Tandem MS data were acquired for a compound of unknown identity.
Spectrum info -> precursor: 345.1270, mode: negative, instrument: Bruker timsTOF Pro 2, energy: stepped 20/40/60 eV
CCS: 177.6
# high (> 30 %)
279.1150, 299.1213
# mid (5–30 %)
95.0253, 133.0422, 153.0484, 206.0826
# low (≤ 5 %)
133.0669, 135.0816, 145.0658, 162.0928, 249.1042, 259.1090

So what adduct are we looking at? [M+HCOO]-
Exact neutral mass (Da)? 300.1285
Give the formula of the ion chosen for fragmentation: C15H19F2N2O5-
Note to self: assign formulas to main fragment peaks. 299.1213 C14H17F2N2O3-, 279.1150 C14H16FN2O3-, 259.1090 C14H15N2O3-, 153.0484 C4H7F2N2O2-, 133.0422 C4H6FN2O2-
What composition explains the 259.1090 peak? C14H15N2O3-
What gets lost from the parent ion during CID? CH2O2 (formic acid from the adduct) to 299.1213
Elemental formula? C14H18F2N2O3
Hydrogen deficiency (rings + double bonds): 6
Q: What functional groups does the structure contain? alcohol; urea; benzene ring
Which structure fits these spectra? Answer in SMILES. O=C(NCC1CCOc2ccccc21)NCC(F)(F)CO
